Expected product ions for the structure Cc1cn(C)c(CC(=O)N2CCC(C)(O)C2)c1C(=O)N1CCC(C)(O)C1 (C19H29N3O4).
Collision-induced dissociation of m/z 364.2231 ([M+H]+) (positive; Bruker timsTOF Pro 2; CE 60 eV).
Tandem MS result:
major [>30%]: [136.076 [C8H10NO+]]
moderate [5-30%]: [152.071, 162.055 [C9H8NO2+], 108.081 [C7H10N+]]
minor [<5%]: [164.071 [C9H10NO2+], 107.073 [C7H9N+]]
CCS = 191.9
